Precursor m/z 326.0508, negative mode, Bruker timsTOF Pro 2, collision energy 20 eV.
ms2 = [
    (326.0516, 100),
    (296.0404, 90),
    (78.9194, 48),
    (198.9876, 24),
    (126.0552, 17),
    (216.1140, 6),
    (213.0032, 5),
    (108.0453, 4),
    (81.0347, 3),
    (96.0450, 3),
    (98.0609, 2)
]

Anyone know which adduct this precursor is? [M-H]-
What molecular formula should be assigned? C13H18BrN3O2
Annotated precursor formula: C13H17BrN3O2-
SMILES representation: CC(C)c1ncc(Br)c(C(=O)NC2(CCO)CC2)n1
